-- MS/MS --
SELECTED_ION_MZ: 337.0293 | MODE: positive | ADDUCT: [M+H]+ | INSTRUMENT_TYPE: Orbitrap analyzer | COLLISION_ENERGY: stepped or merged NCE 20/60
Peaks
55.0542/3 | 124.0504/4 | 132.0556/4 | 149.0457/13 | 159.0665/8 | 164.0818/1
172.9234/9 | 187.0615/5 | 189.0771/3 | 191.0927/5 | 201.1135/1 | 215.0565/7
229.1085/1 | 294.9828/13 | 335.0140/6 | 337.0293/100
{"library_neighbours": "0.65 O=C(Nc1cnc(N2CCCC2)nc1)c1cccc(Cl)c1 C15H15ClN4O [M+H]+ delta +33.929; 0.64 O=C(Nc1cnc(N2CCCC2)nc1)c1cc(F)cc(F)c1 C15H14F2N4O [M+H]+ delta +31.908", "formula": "C13H13BrN4O2", "precursor_ion": "C13H14BrN4O2+", "fragments": "294.9828 C10H8BrN4O2+; 215.0565 C10H7N4O2+; 191.0927 C9H11N4O+; 187.0615 C9H7N4O+; 172.9234 C5H2BrO2+; 159.0665 C8H7N4+; 149.0457 C6H5N4O+; 132.0556 C7H6N3+", "smiles": "O=C(Nc1cnc(N2CCCC2)nc1)c1ccc(Br)o1"}
